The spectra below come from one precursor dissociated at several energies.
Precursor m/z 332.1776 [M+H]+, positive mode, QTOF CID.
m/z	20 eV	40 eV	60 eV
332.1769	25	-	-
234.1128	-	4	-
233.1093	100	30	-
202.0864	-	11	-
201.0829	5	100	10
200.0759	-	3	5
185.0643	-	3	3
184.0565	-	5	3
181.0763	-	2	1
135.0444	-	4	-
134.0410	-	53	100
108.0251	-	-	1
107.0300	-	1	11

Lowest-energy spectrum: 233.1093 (C13H14FN2O+) on top. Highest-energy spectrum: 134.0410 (C8H5FN+) on top.
- Identify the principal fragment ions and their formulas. 233.1093 C13H14FN2O+, 201.0829 C12H10FN2+, 134.0410 C8H5FN+, 107.0300 C7H4F+
- Neutral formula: C18H22FN3O2
- Structure, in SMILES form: COC1CC(C(=O)N2CCCC2)N(Cc2ccc(F)cc2C#N)C1
- Compound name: 5-fluoro-2-{[(2S,4S)-4-methoxy-2-(pyrrolidine-1-carbonyl)pyrrolidin-1-yl]methyl}benzonitrile
